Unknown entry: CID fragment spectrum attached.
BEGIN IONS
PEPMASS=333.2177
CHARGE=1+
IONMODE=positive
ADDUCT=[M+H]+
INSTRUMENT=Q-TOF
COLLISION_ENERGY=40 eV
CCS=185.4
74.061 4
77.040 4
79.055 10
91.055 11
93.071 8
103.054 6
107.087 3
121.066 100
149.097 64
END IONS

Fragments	149.097 C10H13O+; 121.066 C8H9O+; 91.055 C7H7+
Formula	C19H28N2O3
Rdbe	7
Smiles	CCOc1ccc(C(C)NC(=O)NC2CCOC(C3CC3)C2)cc1
